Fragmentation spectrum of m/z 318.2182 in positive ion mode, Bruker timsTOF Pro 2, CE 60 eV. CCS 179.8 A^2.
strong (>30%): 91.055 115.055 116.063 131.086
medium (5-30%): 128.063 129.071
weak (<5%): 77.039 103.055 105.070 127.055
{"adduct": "[M+H]+", "formula": "C18H27N3O2", "precursor_ion": "C18H28N3O2+", "fragments": "131.086 C10H11+; 116.063 C9H8+; 91.055 C7H7+", "diagnostic_ions": "91.055 = benzyl/tropylium", "smiles": "CN(CC(N)=O)CC1CN(Cc2ccc3c(c2)CCC3)CCO1"}
